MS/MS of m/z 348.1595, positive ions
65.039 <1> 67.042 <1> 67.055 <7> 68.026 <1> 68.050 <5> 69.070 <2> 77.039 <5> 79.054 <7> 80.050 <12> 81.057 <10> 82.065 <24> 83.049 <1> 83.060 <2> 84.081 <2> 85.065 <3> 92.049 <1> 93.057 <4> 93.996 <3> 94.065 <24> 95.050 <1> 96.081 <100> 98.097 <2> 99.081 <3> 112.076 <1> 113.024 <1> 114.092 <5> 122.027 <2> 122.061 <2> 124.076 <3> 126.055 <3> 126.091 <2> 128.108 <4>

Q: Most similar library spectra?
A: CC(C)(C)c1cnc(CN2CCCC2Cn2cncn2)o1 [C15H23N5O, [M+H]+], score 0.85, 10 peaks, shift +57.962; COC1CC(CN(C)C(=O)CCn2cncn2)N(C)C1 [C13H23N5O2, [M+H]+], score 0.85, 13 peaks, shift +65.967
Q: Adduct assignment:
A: [M+H]+
Q: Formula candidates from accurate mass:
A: C14H25N3O5S (+2.1 ppm), C13H28Cl2FN3O2 (-5.9 ppm), C12H22ClF4N5 (+6.4 ppm), C10H27FN5O3PS (-9.8 ppm); 59 CHNOPSFCl formulas within 10 ppm
Q: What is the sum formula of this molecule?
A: C14H25N3O5S
Q: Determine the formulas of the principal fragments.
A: 96.081 C6H10N+, 94.065 C6H8N+, 82.065 C5H8N+
Q: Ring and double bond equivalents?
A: 4
Q: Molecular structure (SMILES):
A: CCN(CC(C)C#N)S(=O)(=O)N1CCC(COC)(C(=O)O)CC1
Q: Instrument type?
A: Bruker timsTOF Pro 2
Q: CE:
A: 60 eV
Q: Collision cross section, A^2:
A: 174.5
